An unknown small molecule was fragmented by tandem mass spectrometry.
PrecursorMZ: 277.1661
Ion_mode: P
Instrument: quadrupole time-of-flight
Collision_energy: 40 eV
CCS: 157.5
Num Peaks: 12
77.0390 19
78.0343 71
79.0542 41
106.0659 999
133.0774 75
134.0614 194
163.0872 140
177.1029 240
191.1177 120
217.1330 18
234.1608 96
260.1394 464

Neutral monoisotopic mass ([M+H]+): 277.1661 - 1.0073 = 276.1588 Da
Searched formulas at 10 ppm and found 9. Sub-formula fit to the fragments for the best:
C14H20N4O2 +0.7 ppm, 100%
C11H21FN4O3 -3.4 ppm, 36%
C9H21ClN8 +3.8 ppm, 44%
C12H19F3N4 +9.6 ppm, 64%
Peak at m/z 177.1029: consistent with C10H13N2O+ from C14H20N4O2, impossible for C12H19F3N4.
We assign C14H20N4O2, which fits the MS/MS peaks best (+0.7 ppm; RDBE = 7).
Assign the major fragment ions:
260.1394 C14H18N3O2+, loss of ammonia (H3N)
234.1608 C13H20N3O+, loss of isocyanic acid (CHNO)
191.1177 C11H15N2O+, loss of C3H6N2O
177.1029 C10H13N2O+, loss of C4H8N2O
163.0872 C9H11N2O+, loss of C5H10N2O
134.0614 C8H8NO+, loss of C6H13N3O
106.0659 C7H8N+, loss of C7H13N3O2
Bond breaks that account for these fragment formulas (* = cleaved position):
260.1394 *C(=O)N1CCCN(C(=O)c2ncccc2CC)CC1
234.1608 *N1CCCN(C(=O)c2ncccc2CC)CC1
134.0614 *C(=O)c1ncccc1CC
106.0659 *c1ncccc1CC
So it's CCc1cccnc1C(=O)N1CCCN(C(N)=O)CC1, which fits C14H20N4O2.
